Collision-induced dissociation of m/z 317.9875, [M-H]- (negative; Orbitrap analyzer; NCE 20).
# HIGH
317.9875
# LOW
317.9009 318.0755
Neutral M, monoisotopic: 318.9949. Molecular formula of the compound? C11H11Cl2N3O2S.
